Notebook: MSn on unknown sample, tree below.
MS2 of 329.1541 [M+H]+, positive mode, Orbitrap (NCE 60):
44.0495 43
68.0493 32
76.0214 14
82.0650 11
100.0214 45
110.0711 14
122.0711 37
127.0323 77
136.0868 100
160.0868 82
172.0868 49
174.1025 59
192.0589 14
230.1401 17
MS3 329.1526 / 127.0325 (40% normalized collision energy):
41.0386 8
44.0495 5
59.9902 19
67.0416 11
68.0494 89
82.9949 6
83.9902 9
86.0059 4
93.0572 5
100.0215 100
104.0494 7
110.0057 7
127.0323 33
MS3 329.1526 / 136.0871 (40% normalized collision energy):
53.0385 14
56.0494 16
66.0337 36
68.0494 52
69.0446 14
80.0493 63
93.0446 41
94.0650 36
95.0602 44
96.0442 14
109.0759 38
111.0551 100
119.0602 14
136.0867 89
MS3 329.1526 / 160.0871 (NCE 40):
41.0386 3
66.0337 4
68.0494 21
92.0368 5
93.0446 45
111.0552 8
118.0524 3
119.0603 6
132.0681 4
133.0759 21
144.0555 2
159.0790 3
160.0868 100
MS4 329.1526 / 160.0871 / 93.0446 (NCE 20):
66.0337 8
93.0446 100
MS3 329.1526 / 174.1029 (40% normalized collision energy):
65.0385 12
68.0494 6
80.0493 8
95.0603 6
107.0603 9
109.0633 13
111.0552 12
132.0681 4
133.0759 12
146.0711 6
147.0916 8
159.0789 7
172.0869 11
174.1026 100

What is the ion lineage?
C16H21N6S+, minus C11H14N4 gives C5H7N2S+
C16H21N6S+, minus C9H11N3S gives C7H10N3+
C16H21N6S+, minus C7H11N3S gives C9H10N3+, minus C4H5N gives C5H5N2+
C16H21N6S+, minus C6H9N3S gives C10H12N3+
So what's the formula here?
C16H20N6S
Elucidated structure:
Cc1ccnc(N2CC3CN(c4nc(C5CC5)ns4)CC3C2)n1
